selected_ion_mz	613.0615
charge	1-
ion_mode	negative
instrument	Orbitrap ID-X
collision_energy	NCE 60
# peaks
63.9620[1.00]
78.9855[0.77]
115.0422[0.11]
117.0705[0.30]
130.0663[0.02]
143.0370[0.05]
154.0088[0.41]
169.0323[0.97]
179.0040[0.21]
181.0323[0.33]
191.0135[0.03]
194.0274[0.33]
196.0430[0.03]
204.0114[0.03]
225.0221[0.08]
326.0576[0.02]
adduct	[M-H]-
formula	C29H24Cl2N2O7S
fragments	169.0323 C8H9O2S-; 78.9855 CH3O2S-; 63.9620 O2S-
class	Carboxylic acids and derivatives / Amino acids, peptides, and analogues
smiles	CS(=O)(=O)c1cccc(CC(NC(=O)c2c(Cl)cc3c(c2Cl)CCN(C(=O)c2ccc4ccoc4c2)C3)C(=O)O)c1
name	Lifitegrast
